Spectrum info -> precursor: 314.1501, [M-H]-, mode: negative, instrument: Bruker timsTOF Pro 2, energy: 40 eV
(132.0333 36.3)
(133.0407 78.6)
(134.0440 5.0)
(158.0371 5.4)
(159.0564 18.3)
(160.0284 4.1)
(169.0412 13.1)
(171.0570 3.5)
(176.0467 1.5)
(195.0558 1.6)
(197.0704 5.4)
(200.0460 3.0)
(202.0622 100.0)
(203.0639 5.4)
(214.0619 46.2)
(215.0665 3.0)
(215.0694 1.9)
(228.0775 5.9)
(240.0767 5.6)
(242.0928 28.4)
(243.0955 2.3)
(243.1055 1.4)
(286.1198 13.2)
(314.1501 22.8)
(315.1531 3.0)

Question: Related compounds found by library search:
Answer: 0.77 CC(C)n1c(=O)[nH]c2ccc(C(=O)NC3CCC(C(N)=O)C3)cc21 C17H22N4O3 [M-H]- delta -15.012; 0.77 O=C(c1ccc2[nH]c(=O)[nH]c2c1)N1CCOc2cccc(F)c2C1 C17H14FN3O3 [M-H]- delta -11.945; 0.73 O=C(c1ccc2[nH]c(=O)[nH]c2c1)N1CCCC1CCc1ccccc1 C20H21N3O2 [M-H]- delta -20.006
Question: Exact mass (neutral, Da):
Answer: 315.1583
Question: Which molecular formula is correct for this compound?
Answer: C17H21N3O3
Question: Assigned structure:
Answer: CCOC1CC(NC(=O)c2ccc3[nH]c(=O)[nH]c3c2)C12CCC2
